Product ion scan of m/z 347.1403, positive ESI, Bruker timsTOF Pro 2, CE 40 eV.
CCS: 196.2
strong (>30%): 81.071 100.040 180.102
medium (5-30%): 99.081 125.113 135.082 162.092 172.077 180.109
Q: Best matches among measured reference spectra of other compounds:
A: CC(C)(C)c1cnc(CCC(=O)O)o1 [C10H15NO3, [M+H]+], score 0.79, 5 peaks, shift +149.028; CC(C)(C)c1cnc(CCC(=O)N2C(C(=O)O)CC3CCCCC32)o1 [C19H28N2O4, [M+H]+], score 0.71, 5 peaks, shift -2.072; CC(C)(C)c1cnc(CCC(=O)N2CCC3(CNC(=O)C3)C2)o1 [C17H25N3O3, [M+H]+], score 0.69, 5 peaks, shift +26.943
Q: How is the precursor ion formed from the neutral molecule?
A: [M+Na]+
Q: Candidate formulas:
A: C16H24N2O3S (+1.0 ppm), C14H26F2N2S2 (+1.6 ppm), C15H26ClFO4 (+2.2 ppm), C17H17FN6 (+3.7 ppm), C18H22F2O3 (-8.1 ppm); 39 CHNOPSFCl formulas within 10 ppm
Q: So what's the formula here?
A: C16H24N2O3S
Q: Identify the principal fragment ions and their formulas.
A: 162.092 C10H12NO+, 81.071 C6H9+
Q: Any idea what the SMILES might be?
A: Cc1ccc(S(N)(=O)=O)c(C(=O)NC2CCC(C)(C)CC2)c1
